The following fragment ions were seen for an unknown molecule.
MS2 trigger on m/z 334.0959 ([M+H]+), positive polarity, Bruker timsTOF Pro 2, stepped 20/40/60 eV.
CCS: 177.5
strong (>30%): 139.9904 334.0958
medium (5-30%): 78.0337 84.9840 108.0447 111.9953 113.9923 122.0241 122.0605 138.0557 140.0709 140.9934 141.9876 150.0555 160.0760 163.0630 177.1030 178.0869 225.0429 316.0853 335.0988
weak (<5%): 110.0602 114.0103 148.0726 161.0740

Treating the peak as [M+H]+ leaves a neutral of 334.0959 - 1.0073 = 333.0886 Da.
Formula: C16H16ClN3O3, +1.8 ppm, RDBE 10 (one of 75 candidates at 10 ppm).
Reading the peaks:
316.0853 C16H15ClN3O2+, loss of water (H2O)
178.0869 C10H12NO2+, loss of C6H5ClN2O
160.0760 C10H10NO+, loss of C6H7ClN2O2
150.0555 C8H8NO2+, loss of C8H9ClN2O
139.9904 C6H3ClNO+, loss of C10H14N2O2
138.0557 C7H8NO2+, loss of C9H9ClN2O
122.0605 C7H8NO+, loss of C9H9ClN2O2
122.0241 C6H4NO2+, loss of C10H13ClN2O
111.9953 C5H3ClN+, loss of C11H14N2O3
Structural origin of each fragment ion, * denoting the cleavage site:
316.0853 *CCC(NC(=O)c1ccncc1Cl)C(*)c1ccc(OC)nc1
178.0869 *C1CCOC1c1ccc(OC)nc1
150.0555 *COC(*)c1ccc(OC)nc1
139.9904 *C(=O)c1ccncc1Cl
Confirmed: COc1ccc(C2OCCC2NC(=O)c2ccncc2Cl)cn1 (C16H16ClN3O3).
